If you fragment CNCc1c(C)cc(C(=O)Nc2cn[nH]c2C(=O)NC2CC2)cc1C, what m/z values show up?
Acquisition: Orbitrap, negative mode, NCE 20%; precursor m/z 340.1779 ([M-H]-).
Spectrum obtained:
255.1243 <7> C14H15N4O-
257.1399 <30> C14H17N4O-
297.1703 <7>
340.1767 <100> C18H22N5O2-
